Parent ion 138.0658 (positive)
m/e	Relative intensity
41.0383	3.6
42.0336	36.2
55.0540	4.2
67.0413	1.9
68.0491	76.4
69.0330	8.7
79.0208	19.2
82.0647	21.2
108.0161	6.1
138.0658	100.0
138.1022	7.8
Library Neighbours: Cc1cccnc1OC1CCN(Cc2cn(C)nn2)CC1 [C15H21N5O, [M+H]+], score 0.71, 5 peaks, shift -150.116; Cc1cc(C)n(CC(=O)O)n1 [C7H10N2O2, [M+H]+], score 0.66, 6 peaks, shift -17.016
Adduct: [M+H-H2O]+
Candidate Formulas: C6H9N3O2 (-2.5 ppm)
Formula: C6H9N3O2
Fragments: 41.0383 C3H5+
Instrument: Orbitrap ID-X
Collision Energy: 20% (normalized)
